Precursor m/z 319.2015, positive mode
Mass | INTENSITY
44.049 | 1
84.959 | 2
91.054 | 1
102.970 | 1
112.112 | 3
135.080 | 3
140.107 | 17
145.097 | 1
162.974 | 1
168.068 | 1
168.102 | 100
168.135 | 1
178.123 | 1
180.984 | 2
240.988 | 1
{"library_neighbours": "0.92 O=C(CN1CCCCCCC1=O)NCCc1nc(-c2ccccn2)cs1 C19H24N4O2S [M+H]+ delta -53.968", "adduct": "[M+H]+", "candidate_formulas": "C18H26N2O3 (-0.4 ppm), C12H27N6O2P (+2.9 ppm), C13H26F4N2O2 (+3.7 ppm); 9 CHNOPSFCl formulas within 5 ppm", "formula": "C18H26N2O3", "smiles": "C1(=O)CCCCCCN1CC(=O)NCc1ccccc1OCC", "name": "N-[(2-ethoxyphenyl)methyl]-2-(2-oxoazocan-1-yl)acetamide", "instrument": "Orbitrap ID-X", "collision_energy": "NCE 15/20/60 merged"}
